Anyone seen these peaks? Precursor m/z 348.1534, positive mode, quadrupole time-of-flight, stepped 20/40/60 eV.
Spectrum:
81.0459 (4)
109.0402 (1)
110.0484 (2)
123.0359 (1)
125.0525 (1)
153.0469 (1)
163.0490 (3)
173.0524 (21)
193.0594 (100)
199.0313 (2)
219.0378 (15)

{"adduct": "[M+H]+", "neutral_mass": "347.1457", "precursor_ion": "C15H21F3N3O3+", "fragments": "219.0378 C8H6F3N2O2+, 193.0594 C7H8F3N2O+, 173.0524 C7H7F2N2O+", "formula": "C15H20F3N3O3", "rdbe": "6", "groups": "urea; pyridine; trifluoromethyl", "smiles": "N(C(=O)NC(C)C1CCOCC1)c1cccn(CC(F)(F)F)c1=O"}
